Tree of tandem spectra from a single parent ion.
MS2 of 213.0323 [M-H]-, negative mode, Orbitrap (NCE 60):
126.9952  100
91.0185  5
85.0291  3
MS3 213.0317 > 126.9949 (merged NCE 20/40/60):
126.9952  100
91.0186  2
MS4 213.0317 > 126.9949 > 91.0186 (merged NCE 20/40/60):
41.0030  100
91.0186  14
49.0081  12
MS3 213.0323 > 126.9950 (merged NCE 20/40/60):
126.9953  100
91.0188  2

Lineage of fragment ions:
C10H10ClO3- -(C4H6O2)-> C6H4ClO- -(ClH)-> C6H3O-
formula: C10H11ClO3
class: Phenoxyacetic acid derivatives
smiles: CC(C)(Oc1ccc(Cl)cc1)C(=O)O
name: clofibric acid
